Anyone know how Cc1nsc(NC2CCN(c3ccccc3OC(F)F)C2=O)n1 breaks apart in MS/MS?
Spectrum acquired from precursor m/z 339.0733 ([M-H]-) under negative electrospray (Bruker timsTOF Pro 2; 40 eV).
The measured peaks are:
216.0785 999
198.0674 626
108.0461 253
189.0672 232 C10H9N2O2-
95.0255 211 C4H3N2O-
140.0283 201 C5H6N3S-
134.0246 196 C7H4NO2-
289.0769 190 C13H13N4O2S-
174.0560 124 C10H8NO2-
126.9965 116
114.0129 74 C3H4N3S-
67.0308 71
Collision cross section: 176.0
